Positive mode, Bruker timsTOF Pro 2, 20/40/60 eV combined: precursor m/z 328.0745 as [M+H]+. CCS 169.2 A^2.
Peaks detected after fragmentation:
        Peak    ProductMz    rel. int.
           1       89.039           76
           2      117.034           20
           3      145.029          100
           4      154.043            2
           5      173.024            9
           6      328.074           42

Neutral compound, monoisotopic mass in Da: 327.0662. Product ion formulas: 173.024 C10H5O3+, 145.029 C9H5O2+, 117.034 C8H5O+. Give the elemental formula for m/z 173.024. C10H5O3+. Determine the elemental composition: C18H14ClNO3. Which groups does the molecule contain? amide, benzene ring, aryl chloride. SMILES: CCN(C(=O)c1cc2ccccc2c(=O)o1)c1ccccc1Cl.
